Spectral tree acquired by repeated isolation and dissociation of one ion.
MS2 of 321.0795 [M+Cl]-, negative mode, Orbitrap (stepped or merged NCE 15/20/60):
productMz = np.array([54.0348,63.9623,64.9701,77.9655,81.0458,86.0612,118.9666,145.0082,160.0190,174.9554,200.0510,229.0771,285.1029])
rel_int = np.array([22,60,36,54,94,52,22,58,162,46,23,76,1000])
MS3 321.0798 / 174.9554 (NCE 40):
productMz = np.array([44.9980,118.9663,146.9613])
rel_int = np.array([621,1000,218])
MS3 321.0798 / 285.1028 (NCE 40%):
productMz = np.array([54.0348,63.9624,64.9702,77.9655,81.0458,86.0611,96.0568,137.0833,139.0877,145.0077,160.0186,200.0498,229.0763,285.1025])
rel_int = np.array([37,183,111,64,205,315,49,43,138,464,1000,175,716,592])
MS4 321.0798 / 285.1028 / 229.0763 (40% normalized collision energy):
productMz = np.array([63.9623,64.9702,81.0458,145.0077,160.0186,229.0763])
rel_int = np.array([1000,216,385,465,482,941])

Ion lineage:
C11H18ClN4O3S-, minus ClH gives C11H17N4O3S-, minus C3H4O gives C8H13N4O2S-
Question: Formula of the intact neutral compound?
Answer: C11H18N4O3S
Question: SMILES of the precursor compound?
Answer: S(=O)(=O)(NC1CCN(C(=O)CC)C1)c1ccnn1C
